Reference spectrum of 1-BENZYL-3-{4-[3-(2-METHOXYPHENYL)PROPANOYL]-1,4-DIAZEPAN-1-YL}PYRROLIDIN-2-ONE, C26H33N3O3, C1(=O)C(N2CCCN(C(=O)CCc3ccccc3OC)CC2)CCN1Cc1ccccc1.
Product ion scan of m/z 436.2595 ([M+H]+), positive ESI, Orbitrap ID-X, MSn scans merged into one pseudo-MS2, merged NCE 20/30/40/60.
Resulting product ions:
ABUNDANT, above 30% of base peak: m/z 91.0541 [C7H7+],127.1227 [C7H15N2+],274.1913 [C16H24N3O+],436.2589 [C26H34N3O3+]
LESS ABUNDANT, 5-30%: m/z 58.0650 [C3H8N+],65.0385 [C5H5+],84.0806 [C5H10N+],120.0806 [C8H10N+],121.0646 [C8H9O+],217.1335 [C13H17N2O+],220.1332 [C13H18NO2+],289.1911 [C17H25N2O2+]
